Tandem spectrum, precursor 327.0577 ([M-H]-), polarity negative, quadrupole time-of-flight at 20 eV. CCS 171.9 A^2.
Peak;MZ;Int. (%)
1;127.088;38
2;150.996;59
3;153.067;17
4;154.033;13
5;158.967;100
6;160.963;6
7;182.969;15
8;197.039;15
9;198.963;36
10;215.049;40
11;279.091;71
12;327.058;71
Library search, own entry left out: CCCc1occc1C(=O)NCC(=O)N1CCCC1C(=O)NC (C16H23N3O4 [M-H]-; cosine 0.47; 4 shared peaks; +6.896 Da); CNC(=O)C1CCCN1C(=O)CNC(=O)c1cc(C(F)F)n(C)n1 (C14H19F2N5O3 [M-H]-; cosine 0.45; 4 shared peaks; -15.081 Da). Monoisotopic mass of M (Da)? 328.0648. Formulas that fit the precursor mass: C14H17ClN2O3S (+0.4 ppm), C13H14F5O2P (-0.6 ppm), C13H19Cl2FO4 (+1.6 ppm), C11H15ClF6O2 (-4.6 ppm); 94 CHNOPSFCl formulas within 10 ppm. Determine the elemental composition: C14H17ClN2O3S. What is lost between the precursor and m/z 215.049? C6H5Cl. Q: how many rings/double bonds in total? 7. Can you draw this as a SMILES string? NC(=O)C1CCCN(C(=O)CS(=O)c2cccc(Cl)c2)C1. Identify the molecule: 1-[2-(3-chlorobenzenesulfinyl)acetyl]piperidine-3-carboxamide.
